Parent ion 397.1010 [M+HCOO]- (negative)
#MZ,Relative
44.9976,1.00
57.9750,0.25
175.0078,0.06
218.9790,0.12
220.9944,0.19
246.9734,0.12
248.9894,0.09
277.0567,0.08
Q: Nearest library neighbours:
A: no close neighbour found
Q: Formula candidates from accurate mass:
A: C15H20N4O2S2 (+0.1 ppm), C10H23F2N2O5PS (-1.5 ppm), C12H21FN4O3S2 (-3.2 ppm); 57 CHNOPSFCl formulas within 5 ppm
Q: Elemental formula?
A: C15H20N4O2S2
Q: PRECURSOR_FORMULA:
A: C16H21N4O4S2-
Q: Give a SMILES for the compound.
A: O=C(OCC)c1sc2nc(SC)nc3c2c1NCN3CCCC
Q: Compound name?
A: ethyl 5-butyl-7-(methylsulfanyl)-4,5-dihydro-3H-1-thia-3,5,6,8-tetraazaacenaphthylene-2-carboxylate
Q: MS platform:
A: Orbitrap ID-X
Q: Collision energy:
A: NCE 60
